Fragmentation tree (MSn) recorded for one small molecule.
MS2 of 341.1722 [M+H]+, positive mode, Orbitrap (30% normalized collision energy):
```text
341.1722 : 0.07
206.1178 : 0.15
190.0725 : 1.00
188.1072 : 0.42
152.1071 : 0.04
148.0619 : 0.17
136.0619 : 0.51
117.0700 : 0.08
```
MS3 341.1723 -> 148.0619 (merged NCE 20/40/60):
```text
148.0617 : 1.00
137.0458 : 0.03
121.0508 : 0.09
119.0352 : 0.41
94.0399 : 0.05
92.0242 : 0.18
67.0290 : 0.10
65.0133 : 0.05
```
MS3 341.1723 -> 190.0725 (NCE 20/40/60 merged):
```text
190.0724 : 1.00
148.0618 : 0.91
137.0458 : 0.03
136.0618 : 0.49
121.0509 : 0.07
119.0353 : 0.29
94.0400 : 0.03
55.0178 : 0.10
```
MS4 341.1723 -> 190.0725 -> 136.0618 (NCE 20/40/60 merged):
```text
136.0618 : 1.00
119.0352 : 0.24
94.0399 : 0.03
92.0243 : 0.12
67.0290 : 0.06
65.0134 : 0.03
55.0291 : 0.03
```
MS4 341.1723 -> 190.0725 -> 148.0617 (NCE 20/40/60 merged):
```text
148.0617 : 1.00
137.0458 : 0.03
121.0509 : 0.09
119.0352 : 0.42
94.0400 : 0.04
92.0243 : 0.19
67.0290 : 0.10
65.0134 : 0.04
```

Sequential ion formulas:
C17H21N6O2+ -(C11H15NO2)-> C6H6N5+
C17H21N6O2+ -(C9H13NO)-> C8H8N5O+ -(C3H2O)-> C5H6N5+
C17H21N6O2+ -(C9H13NO)-> C8H8N5O+ -(C2H2O)-> C6H6N5+
{"formula": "C17H20N6O2", "class": "Organic acids and derivatives / Carboxylic acids and derivatives", "smiles": "c1(CC(CO)NC(=O)CCNc2ncnc3nc[nH]c23)ccccc1"}
